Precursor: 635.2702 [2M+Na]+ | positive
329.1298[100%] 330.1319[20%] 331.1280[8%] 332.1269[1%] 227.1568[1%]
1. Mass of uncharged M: 306.1402
2. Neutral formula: C16H22N2O2S
3. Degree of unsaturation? 7
4. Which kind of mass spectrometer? Bruker timsTOF Pro 2
5. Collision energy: 40 eV
6. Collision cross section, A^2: 253.0
